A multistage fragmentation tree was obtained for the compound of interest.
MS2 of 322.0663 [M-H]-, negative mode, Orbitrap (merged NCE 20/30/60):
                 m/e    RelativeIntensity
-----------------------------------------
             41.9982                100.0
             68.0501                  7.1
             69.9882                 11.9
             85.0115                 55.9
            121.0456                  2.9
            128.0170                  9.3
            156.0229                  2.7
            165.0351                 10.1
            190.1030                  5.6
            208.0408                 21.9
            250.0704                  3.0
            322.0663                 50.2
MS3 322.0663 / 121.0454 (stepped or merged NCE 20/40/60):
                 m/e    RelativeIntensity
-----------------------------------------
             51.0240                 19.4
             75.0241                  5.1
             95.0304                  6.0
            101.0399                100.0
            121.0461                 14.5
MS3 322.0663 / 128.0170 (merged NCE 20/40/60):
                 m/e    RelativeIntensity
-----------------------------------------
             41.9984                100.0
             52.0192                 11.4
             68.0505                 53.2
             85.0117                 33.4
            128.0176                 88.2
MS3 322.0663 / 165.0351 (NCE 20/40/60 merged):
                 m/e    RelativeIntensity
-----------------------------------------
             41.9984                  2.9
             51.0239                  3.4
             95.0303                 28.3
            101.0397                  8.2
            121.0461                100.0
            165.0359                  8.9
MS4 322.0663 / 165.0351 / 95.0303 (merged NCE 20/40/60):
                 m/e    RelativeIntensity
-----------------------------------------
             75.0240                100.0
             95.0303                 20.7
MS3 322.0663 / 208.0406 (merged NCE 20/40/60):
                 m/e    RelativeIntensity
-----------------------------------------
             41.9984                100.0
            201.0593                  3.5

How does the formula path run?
C14H13FN3O3S-, minus C6H7N3O3S gives C8H6F-
- What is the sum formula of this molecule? C14H14FN3O3S
- Putative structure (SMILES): C(=O)(O)CC(NC(=O)c1snnc1CC)c1ccc(F)cc1
